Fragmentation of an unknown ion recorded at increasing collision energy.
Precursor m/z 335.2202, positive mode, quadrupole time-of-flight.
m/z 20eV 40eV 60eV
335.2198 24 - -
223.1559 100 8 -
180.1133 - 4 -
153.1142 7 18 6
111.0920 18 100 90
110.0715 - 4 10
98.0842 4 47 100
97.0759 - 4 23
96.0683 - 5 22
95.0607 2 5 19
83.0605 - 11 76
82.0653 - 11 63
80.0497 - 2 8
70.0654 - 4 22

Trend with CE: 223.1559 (C11H19N4O+) dominant early, 98.0842 (C5H10N2+) dominant late.
adduct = [M+H]+
fragments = 223.1559 C11H19N4O+, 153.1142 C7H13N4+, 111.0920 C6H11N2+, 110.0715 C5H8N3+, 98.0842 C5H10N2+, 97.0759 C5H9N2+, 96.0683 C5H8N2+, 95.0607 C5H7N2+
formula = C16H26N6O2
smiles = CCCc1nc(CN2CCN(Cc3noc(CCC)n3)CC2)no1
name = 1,4-bis[(5-propyl-1,2,4-oxadiazol-3-yl)methyl]piperazine
